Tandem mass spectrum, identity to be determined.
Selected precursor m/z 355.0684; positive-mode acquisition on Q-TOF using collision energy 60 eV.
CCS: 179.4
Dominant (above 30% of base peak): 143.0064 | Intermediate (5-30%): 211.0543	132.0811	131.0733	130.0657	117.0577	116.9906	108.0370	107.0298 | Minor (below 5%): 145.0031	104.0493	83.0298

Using [M+H]+, the arithmetic 355.0684 - 1.0073 gives 354.0611 Da for M.
Tolerance 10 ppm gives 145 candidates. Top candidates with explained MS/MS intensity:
C9H16ClFN8S2 -0.2 ppm, 100%
C14H10ClF3N6 +1.0 ppm, 100%
C19H9F3N2O2 -1.4 ppm, 100%
C10H11F4N6O2P -1.7 ppm, 100%
C16H16ClFN2O2S +1.7 ppm, 100%
Explained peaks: C16H16ClFN2O2S ties C14H10ClF3N6. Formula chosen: C16H16ClFN2O2S (+1.7 ppm, RDBE 9).
Given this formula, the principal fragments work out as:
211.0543 C9H11N2O2S+, loss of C7H6ClF
143.0064 C7H5ClF+, loss of C9H12N2O2S
132.0811 C9H10N+, loss of C7H7ClFNO2S
131.0733 C9H9N+, loss of C7H8ClFNO2S
130.0657 C9H8N+, loss of C7H9ClFNO2S
108.0370 C7H5F+, loss of C9H12ClN2O2S
107.0298 C7H4F+, loss of C9H13ClN2O2S
For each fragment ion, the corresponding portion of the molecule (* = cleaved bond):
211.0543 *N1CCCc2ccc(S(N)(=O)=O)cc21
143.0064 *Cc1ccc(Cl)c(F)c1
132.0811 *c1ccc2c(c1)N(*)CCC2
131.0733 *c1ccc2c(c1)N(*)CCC2
We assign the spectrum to 1-[(4-chloro-3-fluorophenyl)methyl]-1,2,3,4-tetrahydroquinoline-7-sulfonamide, formula C16H16ClFN2O2S, SMILES NS(=O)(=O)c1ccc2c(c1)N(Cc1ccc(Cl)c(F)c1)CCC2.
